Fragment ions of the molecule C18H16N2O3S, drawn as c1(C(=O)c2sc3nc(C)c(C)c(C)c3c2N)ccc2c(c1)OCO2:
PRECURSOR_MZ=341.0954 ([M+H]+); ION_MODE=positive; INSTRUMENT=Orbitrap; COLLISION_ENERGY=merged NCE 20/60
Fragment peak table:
m/z (Th);Int.;ion
121.028;0.04;C7H5O2+
149.023;0.24;C8H5O3+
164.053;0.06;
191.064;0.28;C10H11N2S+
192.071;0.04;C10H12N2S+
193.079;0.02;C10H13N2S+
219.059;0.10;C11H11N2OS+
325.064;0.03;C17H13N2O3S+
341.095;1.00;C18H17N2O3S+
